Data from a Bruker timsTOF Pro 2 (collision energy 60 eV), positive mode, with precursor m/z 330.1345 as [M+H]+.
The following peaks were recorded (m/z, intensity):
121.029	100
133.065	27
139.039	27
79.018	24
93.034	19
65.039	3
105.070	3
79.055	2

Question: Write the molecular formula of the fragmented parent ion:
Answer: C18H20NO5+
Question: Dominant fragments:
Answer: 139.039 C7H7O3+, 133.065 C9H9O+, 121.029 C7H5O2+
Question: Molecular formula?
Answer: C18H19NO5
Question: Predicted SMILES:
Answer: Cc1oc(CN(C)C(=O)Cc2ccc3c(c2)CCO3)cc1C(=O)O
Question: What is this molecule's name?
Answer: 5-{[2-(2,3-dihydro-1-benzofuran-5-yl)-N-methylacetamido]methyl}-2-methylfuran-3-carboxylic acid
